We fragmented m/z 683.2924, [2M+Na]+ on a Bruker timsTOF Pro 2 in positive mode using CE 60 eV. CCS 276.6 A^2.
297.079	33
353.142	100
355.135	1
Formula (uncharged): C17H22N4OS
Write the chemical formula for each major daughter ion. 353.142 C17H22N4NaOS+; 297.079 C13H14N4NaOS+
Structure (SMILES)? CC(C)(C)n1nc(C(=O)Nc2nc(C3CC3)cs2)cc1C1CC1
Compound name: 1-tert-butyl-5-cyclopropyl-N-(4-cyclopropyl-1,3-thiazol-2-yl)-1H-pyrazole-3-carboxamide
